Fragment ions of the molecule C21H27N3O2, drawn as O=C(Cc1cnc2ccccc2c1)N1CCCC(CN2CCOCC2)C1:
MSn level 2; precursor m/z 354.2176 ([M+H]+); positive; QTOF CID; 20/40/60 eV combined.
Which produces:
MZ = 98.096; i = 16
MZ = 100.076; i = 19
MZ = 115.055; i = 11
MZ = 142.066; i = 27
MZ = 144.081; i = 8
MZ = 170.061; i = 100
MZ = 185.165; i = 23
MZ = 267.149; i = 2
MZ = 354.218; i = 93
CCS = 178.9
